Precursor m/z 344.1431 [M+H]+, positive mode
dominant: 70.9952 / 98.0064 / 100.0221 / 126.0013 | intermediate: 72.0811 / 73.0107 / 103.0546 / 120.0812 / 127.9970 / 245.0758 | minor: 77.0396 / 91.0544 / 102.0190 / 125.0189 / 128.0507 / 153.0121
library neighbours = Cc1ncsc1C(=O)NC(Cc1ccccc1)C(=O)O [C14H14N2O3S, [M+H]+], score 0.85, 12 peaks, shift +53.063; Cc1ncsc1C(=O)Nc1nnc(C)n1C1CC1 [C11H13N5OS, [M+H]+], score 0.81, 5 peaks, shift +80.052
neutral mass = 343.1354
formula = C18H21N3O2S
precursor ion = C18H22N3O2S+
diagnostic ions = 120.0812 = phenylalanine immonium
smiles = c1ccccc1CC(NC(=O)c1scnc1C)C(=O)N1CCCC1
instrument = Bruker timsTOF Pro 2
collision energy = 60 eV
ccs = 185.6
